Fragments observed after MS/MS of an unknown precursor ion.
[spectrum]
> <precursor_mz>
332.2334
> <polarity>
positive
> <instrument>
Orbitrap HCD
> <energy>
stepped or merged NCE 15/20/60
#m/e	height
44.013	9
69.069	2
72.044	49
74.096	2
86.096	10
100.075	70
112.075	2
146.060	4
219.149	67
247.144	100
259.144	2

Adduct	[M+H]+
Formula	C19H29N3O2
Smiles	CCN(CC)C(=O)NC(Cc1ccccc1)C(=O)N1CCCCC1
